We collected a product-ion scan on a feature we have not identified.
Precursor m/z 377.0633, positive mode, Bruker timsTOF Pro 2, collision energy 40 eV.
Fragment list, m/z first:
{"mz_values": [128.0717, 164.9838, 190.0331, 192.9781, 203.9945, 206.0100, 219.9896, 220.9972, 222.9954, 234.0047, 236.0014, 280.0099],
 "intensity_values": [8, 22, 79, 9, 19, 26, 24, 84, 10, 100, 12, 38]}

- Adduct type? [M+H]+
- Which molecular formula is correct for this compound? C17H16N2O4S2
- Which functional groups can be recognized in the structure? ester; amide; benzene ring; thiophene; thiazole
- Canonical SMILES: Cc1nc2c(cc(OCC(=O)OCC(=O)NC3CC3)c3ccsc32)s1
